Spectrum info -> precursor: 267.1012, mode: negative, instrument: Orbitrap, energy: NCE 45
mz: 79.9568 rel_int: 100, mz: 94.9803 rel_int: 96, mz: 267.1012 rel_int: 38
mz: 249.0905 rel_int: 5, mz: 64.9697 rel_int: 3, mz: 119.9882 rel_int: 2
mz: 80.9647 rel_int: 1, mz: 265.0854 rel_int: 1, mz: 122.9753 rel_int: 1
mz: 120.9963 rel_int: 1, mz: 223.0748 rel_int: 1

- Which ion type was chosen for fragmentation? [M-H]-
- Formulas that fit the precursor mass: C12H25ClS2 (-0.5 ppm), C12H16F4O2 (-0.6 ppm), C9H20N2O5S (-3.0 ppm), C15H15F3O (+3.6 ppm), C15H18F2S (-4.7 ppm); 13 CHNOPSFCl formulas within 5 ppm
- Formula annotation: C9H20N2O5S
- What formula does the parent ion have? C9H19N2O5S-
- Which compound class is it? Piperazines
- Identify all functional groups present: alcohol, tertiary amine, sulfonic acid, piperazine
- Predicted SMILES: O=S(=O)(O)CC(O)CN1CCN(CCO)CC1
- Name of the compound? HEPPSO
